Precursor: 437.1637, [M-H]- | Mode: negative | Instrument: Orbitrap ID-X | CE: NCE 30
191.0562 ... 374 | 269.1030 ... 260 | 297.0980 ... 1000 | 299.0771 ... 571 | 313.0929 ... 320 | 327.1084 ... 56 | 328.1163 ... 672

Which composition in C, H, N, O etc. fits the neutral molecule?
C23H23FN4O4
Annotated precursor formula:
C23H22FN4O4-
Annotate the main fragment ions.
327.1084 C16H15N4O4-; 313.0929 C15H13N4O4-; 299.0771 C14H11N4O4-; 297.0980 C15H13N4O3-
Note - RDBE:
14
Q: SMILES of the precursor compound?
CCOc1cc(C2C(C(=O)OC)=C(C)Nc3ncnn32)ccc1OCc1ccccc1F
